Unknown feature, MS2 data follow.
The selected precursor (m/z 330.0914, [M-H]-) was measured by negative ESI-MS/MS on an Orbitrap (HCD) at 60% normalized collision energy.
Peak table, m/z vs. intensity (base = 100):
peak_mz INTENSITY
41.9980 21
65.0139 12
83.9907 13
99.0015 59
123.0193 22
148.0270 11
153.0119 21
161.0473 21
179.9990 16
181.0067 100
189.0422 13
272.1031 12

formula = C16H17N3O3S
smiles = CCOc1ccc(N2CC(C(=O)Nc3nccs3)CC2=O)cc1
